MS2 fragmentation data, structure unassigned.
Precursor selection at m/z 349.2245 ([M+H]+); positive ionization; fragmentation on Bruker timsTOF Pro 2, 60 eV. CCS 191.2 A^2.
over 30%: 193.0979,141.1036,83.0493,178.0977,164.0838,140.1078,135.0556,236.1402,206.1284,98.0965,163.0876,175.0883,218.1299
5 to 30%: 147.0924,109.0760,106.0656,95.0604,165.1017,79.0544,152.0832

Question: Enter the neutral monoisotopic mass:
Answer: 348.2161
Question: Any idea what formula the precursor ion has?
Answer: C18H29N4O3+
Question: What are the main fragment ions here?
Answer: 193.0979 C10H13N2O2+; 178.0977 C9H12N3O+; 164.0838 C8H10N3O+; 141.1036 C7H13N2O+; 83.0493 C5H7O+
Question: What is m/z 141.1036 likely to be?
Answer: C7H13N2O+
Question: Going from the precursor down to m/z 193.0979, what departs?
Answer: C8H16N2O
Question: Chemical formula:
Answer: C18H28N4O3
Question: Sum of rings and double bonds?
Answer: 7
Question: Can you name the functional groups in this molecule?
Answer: amide, piperazine, pyrazole
Question: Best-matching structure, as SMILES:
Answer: C1(C)(C)CN(C(C)=O)CCN1C(=O)c1cc(C2CCOCC2)nn1C
